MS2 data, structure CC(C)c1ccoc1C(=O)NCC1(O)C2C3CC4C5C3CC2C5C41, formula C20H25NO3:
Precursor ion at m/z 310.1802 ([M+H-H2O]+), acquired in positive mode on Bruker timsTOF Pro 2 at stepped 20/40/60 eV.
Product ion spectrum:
#	MZ	Abund	Annotation
1	79.0553	8	C6H7+
2	91.0548	24	C7H7+
3	109.0292	9	C6H5O2+
4	129.0703	13	C10H9+
5	137.0605	51	C8H9O2+
6	154.0868	14	C8H12NO2+
7	157.1019	36	C12H13+
8	310.1810	100	C20H24NO2+
Collision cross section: 171.6
